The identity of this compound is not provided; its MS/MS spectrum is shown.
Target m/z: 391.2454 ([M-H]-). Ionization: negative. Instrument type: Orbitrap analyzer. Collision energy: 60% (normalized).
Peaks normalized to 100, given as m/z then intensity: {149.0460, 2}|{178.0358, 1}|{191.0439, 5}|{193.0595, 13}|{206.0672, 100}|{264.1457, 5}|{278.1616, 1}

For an [M-H]- ion, the uncharged species has mass 391.2454 + 1.0073 = 392.2527 Da.
Searched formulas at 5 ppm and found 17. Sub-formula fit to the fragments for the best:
C14H33ClN10O -0.1 ppm, 99%
C19H40N2O2S2 -1.1 ppm, 100%
C19H35ClF2N4 +2.2 ppm, 99%
C19H32N6O3 -2.3 ppm, 100%
Coverage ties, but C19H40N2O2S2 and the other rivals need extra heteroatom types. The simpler C19H32N6O3 is right (-2.3 ppm; RDBE 7).
Peak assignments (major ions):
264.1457 C12H18N5O2-, loss of C7H13NO
206.0672 C8H8N5O2-, loss of C11H23NO
193.0595 C7H7N5O2-, loss of C12H24NO
191.0439 C7H5N5O2-, loss of C12H26NO
Candidate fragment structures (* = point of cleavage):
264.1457 *n1c(NCCC(C)C)nc2c1c(=O)n(C)c(=O)n2C
193.0595 *Nc1nc2c(c(=O)n(C)c(=O)n2C)n1*
191.0439 *Nc1nc2c(c(=O)n(C)c(=O)n2C)n1*
Chemical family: Purines and purine derivatives
The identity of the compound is CC(C)CCNC(=O)Cn1c(NCCC(C)C)nc2c1c(=O)n(C)c(=O)n2C, formula C19H32N6O3.
